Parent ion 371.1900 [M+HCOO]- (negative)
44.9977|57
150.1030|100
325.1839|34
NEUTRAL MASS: 326.1918
FORMULA: C16H24F2N4O
GROUPS: urea, piperidine, imidazole
SMILES: O=C(NCC1CCCCC1(F)F)N1CCC(c2cnc[nH]2)CC1
INSTRUMENT: Orbitrap ID-X
COLLISION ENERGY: NCE 20
